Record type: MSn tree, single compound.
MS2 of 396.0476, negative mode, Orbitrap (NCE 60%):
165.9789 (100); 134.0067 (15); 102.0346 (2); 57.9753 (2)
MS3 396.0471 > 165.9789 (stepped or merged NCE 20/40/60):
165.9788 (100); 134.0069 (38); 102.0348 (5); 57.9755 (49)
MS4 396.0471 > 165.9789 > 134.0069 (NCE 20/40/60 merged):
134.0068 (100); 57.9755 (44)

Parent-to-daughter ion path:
C19H14N3O3S2- -(C12H10N2O3)-> C7H4NS2- -(S)-> C7H4NS-
ADDUCT	[M-H]-
FORMULA	C19H15N3O3S2
SMILES	c1(OC)cc(C=C(C#N)C(N)=O)cc(CSc2nc3ccccc3s2)c1O
NAME	Tyrphostin AG 825
